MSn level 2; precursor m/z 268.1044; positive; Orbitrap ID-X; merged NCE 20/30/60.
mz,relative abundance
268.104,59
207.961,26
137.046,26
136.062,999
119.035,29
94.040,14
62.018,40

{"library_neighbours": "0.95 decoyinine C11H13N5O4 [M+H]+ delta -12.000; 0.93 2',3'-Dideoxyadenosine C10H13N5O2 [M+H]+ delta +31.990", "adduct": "[M+H]+", "formula": "C10H13N5O4", "precursor_ion": "C10H14N5O4+", "neutral_losses": "C5H8O4 (an anhydropentose) to 136.062", "smiles": "c1(N)ncnc2c1ncn2C1OC(CO)C(O)C1O"}
